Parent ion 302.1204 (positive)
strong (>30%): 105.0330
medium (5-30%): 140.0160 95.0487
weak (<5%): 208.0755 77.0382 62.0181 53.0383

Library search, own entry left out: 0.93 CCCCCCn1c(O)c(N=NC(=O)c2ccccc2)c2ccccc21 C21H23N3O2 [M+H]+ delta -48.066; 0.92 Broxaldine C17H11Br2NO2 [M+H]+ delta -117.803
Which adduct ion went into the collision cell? [M+H]+
Molecule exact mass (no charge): 301.1136
Formulas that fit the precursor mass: C17H19NO2S (-1.7 ppm), C14H17F2NO4 (+1.9 ppm), C11H18F3NO5 (-1.9 ppm), C10H16FN7OS (+3.4 ppm), C10H19N7S2 (-4.0 ppm); 18 CHNOPSFCl formulas within 5 ppm
What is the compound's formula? C17H19NO2S
MS2 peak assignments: 140.0160 C6H6NOS+; 105.0330 C7H5O+; 77.0382 C6H5+
Interpret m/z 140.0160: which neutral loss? C11H14O
Functional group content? ketone, alcohol, benzene ring, pyridine
Q: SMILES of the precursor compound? CC(C)n1cccc(C(O)CC(=O)c2ccccc2)c1=S
Instrument: Orbitrap ID-X
Collision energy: NCE 60%
